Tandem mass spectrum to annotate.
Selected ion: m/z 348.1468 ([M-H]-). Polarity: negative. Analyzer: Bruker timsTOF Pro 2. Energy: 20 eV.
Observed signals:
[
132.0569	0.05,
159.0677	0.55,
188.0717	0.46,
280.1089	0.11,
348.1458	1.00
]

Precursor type [M-H]-; M(neutral) = 348.1468 + 1.0073 = 349.1541 Da.
Formula: C19H19N5O2, +0.6 ppm, RDBE 13 (one of 54 candidates at 10 ppm).
My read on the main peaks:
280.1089 C16H14N3O2-, loss of C3H4N2
188.0717 C11H10NO2-, loss of C8H8N4
159.0677 C8H7N4-, loss of C11H11NO2
132.0569 C7H6N3-, loss of C12H12N2O2
On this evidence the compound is 2-[(3,5-dimethylphenyl)formamido]-N-[2-(1H-pyrazol-1-yl)pyridin-3-yl]acetamide (C19H19N5O2), SMILES Cc1cc(C)cc(C(=O)NCC(=O)Nc2cccnc2-n2cccn2)c1.
